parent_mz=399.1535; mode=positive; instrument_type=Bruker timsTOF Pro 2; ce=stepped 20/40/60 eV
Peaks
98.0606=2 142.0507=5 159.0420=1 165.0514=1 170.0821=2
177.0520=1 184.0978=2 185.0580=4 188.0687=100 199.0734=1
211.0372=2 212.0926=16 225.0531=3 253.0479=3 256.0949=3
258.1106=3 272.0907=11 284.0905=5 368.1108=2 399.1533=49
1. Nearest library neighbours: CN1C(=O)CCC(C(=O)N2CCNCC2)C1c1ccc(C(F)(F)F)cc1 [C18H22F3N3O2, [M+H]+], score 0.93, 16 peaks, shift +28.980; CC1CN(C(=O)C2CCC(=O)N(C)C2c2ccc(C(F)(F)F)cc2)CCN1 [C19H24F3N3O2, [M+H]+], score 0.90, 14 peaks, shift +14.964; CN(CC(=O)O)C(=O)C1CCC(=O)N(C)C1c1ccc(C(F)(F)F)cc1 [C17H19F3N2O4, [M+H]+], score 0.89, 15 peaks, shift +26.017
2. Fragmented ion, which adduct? [M+H]+
3. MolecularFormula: C19H21F3N2O4
4. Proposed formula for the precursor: C19H22F3N2O4+
5. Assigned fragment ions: 284.0905 C14H13F3NO2+, 256.0949 C13H13F3NO+, 212.0926 C10H14NO4+, 188.0687 C9H9F3N+, 185.0580 C10H8F3+
6. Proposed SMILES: CN1C(=O)CCC(C(=O)N2CCC(C(=O)O)C2)C1c1ccc(C(F)(F)F)cc1
